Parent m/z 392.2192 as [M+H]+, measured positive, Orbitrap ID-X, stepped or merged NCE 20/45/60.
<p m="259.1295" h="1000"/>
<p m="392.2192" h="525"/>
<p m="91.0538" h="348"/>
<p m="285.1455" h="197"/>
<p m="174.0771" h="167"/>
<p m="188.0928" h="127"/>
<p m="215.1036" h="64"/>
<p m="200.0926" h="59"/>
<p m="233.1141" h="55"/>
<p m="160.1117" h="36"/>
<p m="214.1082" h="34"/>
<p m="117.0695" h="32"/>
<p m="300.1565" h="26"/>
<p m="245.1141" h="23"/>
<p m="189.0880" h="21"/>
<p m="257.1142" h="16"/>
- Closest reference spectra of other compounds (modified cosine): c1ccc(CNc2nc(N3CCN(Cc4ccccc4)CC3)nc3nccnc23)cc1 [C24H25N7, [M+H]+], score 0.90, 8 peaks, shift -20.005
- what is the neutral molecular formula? C21H25N7O
- If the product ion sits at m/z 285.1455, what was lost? C7H9N
- Which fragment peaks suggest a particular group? 91.0538 = benzyl/tropylium
- Total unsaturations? 13
- Functional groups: tertiary amine; benzene ring; piperazine; morpholine; pyrimidine
- Name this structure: 2-(4-benzylpiperazin-1-yl)-4-(morpholin-4-yl)pteridine
- Annotation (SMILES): c1ccc(CN2CCN(c3nc(N4CCOCC4)c4nccnc4n3)CC2)cc1
